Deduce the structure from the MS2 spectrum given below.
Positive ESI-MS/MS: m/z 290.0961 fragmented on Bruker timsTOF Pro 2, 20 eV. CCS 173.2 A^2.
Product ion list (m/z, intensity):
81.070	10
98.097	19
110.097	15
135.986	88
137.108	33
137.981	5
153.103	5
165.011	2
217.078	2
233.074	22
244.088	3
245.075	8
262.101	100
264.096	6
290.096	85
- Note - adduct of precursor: [M+H]+
- So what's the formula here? C14H15N3O2S
- 2D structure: N#Cc1csc(C(=O)N2CC(=O)NC3CCCCC32)c1
